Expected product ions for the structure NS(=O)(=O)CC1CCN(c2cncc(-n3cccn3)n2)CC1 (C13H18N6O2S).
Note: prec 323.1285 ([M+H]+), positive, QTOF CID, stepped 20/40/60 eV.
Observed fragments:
93.0455: 7
96.0813: 3 C6H10N+
98.0969: 3 C6H12N+
119.0536: 4 C5H11OS+
120.0567: 4 C6H6N3+
146.0664: 4
147.0722: 6
161.0822: 4
174.0800: 16
186.0801: 3
188.0943: 7 C9H10N5+
200.0944: 3 C10H10N5+
214.1094: 9 C11H12N5+
215.1202: 3
242.1407: 8 C13H16N5+
323.1292: 100 C13H19N6O2S+
CCS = 177.0
